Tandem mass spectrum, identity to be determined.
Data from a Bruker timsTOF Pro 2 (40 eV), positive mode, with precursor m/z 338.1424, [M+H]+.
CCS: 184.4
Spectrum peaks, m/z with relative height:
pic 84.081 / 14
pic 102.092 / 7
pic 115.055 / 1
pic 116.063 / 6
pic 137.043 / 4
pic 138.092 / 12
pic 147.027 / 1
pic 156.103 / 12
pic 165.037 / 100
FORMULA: C17H23NO4S
SMILES: O=C(CCS(=O)(=O)c1ccc2c(c1)CCC2)N1CCC(O)CC1
